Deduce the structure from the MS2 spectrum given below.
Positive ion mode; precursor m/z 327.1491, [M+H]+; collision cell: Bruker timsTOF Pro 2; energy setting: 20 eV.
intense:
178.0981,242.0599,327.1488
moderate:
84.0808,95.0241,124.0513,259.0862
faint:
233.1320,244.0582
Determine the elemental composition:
C14H22N4O3S
Resolved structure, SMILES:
O=C(c1cc[nH]n1)N1CCCC(S(=O)(=O)NC2CCCC2)C1
